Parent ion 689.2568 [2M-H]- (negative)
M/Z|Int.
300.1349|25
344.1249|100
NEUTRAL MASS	345.1325
FORMULA	C17H19N3O5
FRAGMENTS	344.1249 C17H18N3O5-; 300.1349 C16H18N3O3-
NAME	5-[2-(methoxymethyl)morpholine-4-carbonyl]-1-phenyl-1H-pyrazole-3-carboxylic acid
SMILES	COCC1CN(C(=O)c2cc(C(=O)O)nn2-c2ccccc2)CCO1
INSTRUMENT	Bruker timsTOF Pro 2
COLLISION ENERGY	20 eV
CCS	246.3
